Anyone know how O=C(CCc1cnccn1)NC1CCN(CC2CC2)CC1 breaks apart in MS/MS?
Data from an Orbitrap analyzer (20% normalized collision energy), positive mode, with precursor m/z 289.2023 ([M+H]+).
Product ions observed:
289.2025 | 100% = C16H25N4O+; 135.0549 | 31% = C7H7N2O+; 138.1273 | 8% = C9H16N+; 84.0803 | 3% = C5H10N+; 235.1552 | 2% = C12H19N4O+
